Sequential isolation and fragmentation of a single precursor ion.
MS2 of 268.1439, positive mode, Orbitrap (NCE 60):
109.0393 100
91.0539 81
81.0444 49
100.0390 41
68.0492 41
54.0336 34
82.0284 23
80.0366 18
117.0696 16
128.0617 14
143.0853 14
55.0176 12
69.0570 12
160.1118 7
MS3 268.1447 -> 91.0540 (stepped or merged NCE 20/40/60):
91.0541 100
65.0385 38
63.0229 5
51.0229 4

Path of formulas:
C16H18N3O+ -(C9H11N3O)-> C7H7+
Give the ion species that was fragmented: [M+H]+
Formula: C16H17N3O
Which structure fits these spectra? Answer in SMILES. O=C(c1ccnnc1)N1CCC(Cc2ccccc2)C1
Proposed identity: 4-(3-benzylpyrrolidine-1-carbonyl)pyridazine
